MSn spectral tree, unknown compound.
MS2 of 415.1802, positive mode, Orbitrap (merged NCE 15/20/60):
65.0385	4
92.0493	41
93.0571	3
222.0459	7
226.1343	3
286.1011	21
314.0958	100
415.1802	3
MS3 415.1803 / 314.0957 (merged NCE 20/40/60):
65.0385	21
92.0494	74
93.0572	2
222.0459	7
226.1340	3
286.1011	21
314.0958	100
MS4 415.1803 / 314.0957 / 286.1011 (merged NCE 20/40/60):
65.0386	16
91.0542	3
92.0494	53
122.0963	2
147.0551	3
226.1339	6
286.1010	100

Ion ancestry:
C21H27N4O3S+, minus C5H11NO gives C16H16N3O2S+, minus CO gives C15H16N3OS+
adduct	[M+H]+
formula	C21H26N4O3S
smiles	O=C(CSc1nc(=O)n(Cc2ccncc2)c2c1CCCC2)NCC1CCCO1
